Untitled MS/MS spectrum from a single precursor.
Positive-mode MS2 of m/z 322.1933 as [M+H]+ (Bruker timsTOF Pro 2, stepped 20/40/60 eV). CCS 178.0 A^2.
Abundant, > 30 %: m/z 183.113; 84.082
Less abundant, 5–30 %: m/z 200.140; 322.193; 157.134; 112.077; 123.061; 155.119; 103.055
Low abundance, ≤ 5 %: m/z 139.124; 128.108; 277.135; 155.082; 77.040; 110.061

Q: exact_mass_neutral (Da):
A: 321.1853
Q: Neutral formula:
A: C17H24FN3O2
Q: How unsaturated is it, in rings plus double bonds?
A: 7
Q: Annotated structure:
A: c1(C(C)NC(=O)N2CCCC(C(=O)NCC)C2)cccc(F)c1
